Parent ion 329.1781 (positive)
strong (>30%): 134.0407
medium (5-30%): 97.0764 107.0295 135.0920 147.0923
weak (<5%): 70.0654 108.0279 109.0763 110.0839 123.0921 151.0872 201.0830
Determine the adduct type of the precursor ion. [M+H]+
Monoisotopic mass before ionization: 328.1699
Determine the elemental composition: C18H21FN4O
Precursor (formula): C18H22FN4O+
What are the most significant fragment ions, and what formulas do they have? 201.0830 C12H10FN2+; 135.0920 C8H11N2+; 134.0407 C8H5FN+; 123.0921 C7H11N2+; 109.0763 C6H9N2+; 107.0295 C7H4F+; 97.0764 C5H9N2+; 70.0654 C4H8N+
2D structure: COC1CC(c2nc(C)c(C)[nH]2)N(Cc2ccc(C#N)c(F)c2)C1
Instrument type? Bruker timsTOF Pro 2
Energy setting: 60 eV
CCS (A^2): 173.1
